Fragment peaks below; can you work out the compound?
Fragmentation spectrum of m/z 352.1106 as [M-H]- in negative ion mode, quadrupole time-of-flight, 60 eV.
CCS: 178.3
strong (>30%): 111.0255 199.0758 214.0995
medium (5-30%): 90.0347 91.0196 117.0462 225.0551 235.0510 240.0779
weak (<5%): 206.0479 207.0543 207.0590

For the [M-H]- case the neutral comes to 352.1106 + 1.0073 = 353.1179 Da.
formula_candidates=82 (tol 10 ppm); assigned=C19H16FN3O3; error=+0.9 ppm; rdbe=13
Fragment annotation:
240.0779 C13H10N3O2-, loss of C6H5FO
111.0255 C6H4FO-, loss of C13H11N3O2
90.0347 C6H4N-, loss of C13H11FN2O3
Fragment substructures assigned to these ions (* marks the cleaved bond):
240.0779 *C(=O)Nc1cccc(-c2nc(CC)cc(=O)[nH]2)c1
111.0255 *c1ccc(O)cc1F
90.0347 *Nc1cccc(*)c1
So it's CCc1cc(=O)[nH]c(-c2cccc(NC(=O)c3ccc(O)cc3F)c2)n1, which fits C19H16FN3O3.
